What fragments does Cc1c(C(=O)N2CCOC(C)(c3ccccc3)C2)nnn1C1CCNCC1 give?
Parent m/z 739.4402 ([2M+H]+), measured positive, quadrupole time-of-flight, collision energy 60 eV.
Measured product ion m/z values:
82.066   216 [C5H8N+]
84.081   346 [C5H10N+]
136.076   270
137.108   41
153.078   100 [C6H9N4O+]
160.077   175 [C10H10NO+]
165.104   261
167.118   146
172.113   122 [C12H14N+]
190.124   51 [C12H16NO+]
236.151   153 [C11H18N5O+]
243.150   45
259.145   218
287.151   999 [C15H19N4O2+]
342.218   54
370.224   448 [C20H28N5O2+]
